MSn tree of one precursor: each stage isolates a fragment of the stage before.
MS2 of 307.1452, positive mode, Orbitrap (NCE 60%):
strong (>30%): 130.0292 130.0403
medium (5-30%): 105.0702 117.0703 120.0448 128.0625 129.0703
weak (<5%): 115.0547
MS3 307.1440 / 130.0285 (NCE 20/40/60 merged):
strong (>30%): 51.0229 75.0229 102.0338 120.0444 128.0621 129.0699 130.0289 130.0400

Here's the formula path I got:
C19H19N2O2+, minus C11H15NO gives C8H4NO+
Question: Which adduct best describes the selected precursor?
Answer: [M+H]+
Question: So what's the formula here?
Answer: C19H18N2O2
Question: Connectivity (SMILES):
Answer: CN(CC1Cc2ccccc2CO1)C(=O)c1ccc(C#N)cc1
